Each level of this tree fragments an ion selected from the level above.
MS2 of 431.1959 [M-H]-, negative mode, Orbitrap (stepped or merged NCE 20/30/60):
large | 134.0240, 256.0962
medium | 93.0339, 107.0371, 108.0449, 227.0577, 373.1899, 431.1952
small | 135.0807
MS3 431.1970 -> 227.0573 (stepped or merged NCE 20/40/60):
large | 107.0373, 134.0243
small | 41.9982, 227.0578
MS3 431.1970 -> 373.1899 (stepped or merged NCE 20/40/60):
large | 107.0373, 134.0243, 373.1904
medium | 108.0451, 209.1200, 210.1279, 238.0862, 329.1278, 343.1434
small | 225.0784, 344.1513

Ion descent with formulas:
C26H27N2O4- -(C13H18NO)-> C13H9NO3-
C26H27N2O4- -(C2H2O2)-> C24H25N2O2-
FORMULA: C26H28N2O4
SMILES: CCOc1ccccc1NC(=O)c1ccc(OCC(=O)Nc2ccccc2C(C)C)cc1
